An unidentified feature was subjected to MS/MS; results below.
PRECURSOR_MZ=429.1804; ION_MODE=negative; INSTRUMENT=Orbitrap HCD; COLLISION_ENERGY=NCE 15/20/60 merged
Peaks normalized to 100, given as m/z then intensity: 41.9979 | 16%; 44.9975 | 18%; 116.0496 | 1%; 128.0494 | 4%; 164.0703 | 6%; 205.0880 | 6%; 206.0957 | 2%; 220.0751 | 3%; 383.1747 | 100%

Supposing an [M+HCOO]- ion, M works out to 429.1804 - 44.9982 = 384.1822 Da.
My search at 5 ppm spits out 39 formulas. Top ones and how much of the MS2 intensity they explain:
C15H22F2N8O2 -3.1 ppm, 97%
C25H24N2O2 -4.1 ppm, 100%
C16H26FN6O2P -4.4 ppm, 99%
C17H26ClFN6O -4.9 ppm, 99%
Rather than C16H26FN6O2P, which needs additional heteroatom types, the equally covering C25H24N2O2 is selected (-4.1 ppm, RDBE 15).
Working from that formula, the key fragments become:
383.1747 C25H23N2O2-, loss of formic acid from the adduct (CH2O2)
164.0703 C9H10NO2-, loss of C17H15NO2
128.0494 C9H6N-, loss of C17H19NO4
41.9979 CNO-, loss of C25H25NO3; cyanate
Structural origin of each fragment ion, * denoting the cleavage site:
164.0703 *NC(=O)c1ccc(OCC)cc1
128.0494 *C(*)c1c[nH]c2ccccc12
Annotation: CCOc1ccc(C(=O)NCC(c2ccccc2)c2c[nH]c3ccccc23)cc1, C25H24N2O2
